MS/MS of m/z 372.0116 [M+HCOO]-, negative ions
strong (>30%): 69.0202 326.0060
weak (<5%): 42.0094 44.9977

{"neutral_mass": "327.0131", "formula": "C11H11BrFN5O", "fragments": "326.0060 C11H10BrFN5O-, 69.0202 CHN4-", "smiles": "Cc1c(Br)cc(F)cc1C(=O)NCCn1ncnn1", "name": "3-bromo-5-fluoro-2-methyl-N-[2-(2H-1,2,3,4-tetrazol-2-yl)ethyl]benzamide", "instrument": "Orbitrap ID-X, MSn scans merged into one pseudo-MS2", "collision_energy": "NCE 15/20/40/60 merged"}
